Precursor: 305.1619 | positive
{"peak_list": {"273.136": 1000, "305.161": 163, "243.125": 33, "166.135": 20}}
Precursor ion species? [M+H]+
Predicted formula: C15H20N4O3
Identify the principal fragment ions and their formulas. 273.136 C14H17N4O2+, 243.125 C13H15N4O+
Neutral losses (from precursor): CH4O (methanol) to 273.136
Functional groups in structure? amide; methoxy; piperidine; pyrazole
Enter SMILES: COCc1nocc1C(=O)N1CCC(c2c[nH]nc2C)CC1
MS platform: Bruker timsTOF Pro 2
Collision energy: 20 eV
Collision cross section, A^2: 173.6
